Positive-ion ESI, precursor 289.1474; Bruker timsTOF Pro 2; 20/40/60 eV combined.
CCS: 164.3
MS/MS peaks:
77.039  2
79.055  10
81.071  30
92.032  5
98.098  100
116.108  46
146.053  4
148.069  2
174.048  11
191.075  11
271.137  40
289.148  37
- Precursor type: [M+H]+
- Assign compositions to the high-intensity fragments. 271.137 C12H17F2N4O+; 116.108 C6H14NO+; 98.098 C6H12N+
- Fragment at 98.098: C6H12N+
- Characteristic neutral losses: H2O (water) to 271.137
- So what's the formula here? C12H18F2N4O2
- What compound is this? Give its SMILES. O=C(Nc1cnn(CC(F)F)c1)NC1CCCCC1O
- What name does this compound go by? 3-[1-(2,2-difluoroethyl)-1H-pyrazol-4-yl]-1-[(1S,2S)-2-hydroxycyclohexyl]urea
